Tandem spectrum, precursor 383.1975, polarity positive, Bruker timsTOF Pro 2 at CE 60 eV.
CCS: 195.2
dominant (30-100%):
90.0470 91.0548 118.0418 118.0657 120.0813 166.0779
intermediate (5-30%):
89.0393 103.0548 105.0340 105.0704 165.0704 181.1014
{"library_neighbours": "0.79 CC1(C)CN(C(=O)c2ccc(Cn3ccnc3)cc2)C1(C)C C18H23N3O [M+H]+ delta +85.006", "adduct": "[M+H]+", "formula": "C22H26N2O4", "diagnostic_ions": "105.0340 = benzoyl; 91.0548 = benzyl/tropylium", "rdbe": "11", "smiles": "O=C(O)CN(CCc1ccccc1)C(=O)c1ccc(CN2CCOCC2)cc1", "name": "2-(1-{4-[(morpholin-4-yl)methyl]phenyl}-N-(2-phenylethyl)formamido)acetic acid"}
